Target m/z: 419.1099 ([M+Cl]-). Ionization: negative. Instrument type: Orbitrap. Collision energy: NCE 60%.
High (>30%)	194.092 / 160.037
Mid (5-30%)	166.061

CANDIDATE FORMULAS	C21H22FN2O2P (+0.5 ppm), C17H19F3N4O3 (-1.1 ppm), C17H22ClF5N2 (+3.5 ppm), C14H28N2O6S2 (+4.2 ppm); 63 CHNOPSFCl formulas within 5 ppm
FORMULA	C17H19F3N4O3
SMILES	N1C(=O)N(C)C(=O)C12CCN(CC(=O)Nc1ccccc1C(F)(F)F)CC2
